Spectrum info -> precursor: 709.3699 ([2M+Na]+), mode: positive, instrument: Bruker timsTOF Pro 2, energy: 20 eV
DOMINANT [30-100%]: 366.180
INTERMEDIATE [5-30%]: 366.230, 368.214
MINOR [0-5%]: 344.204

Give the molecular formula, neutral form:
C19H25N3O3
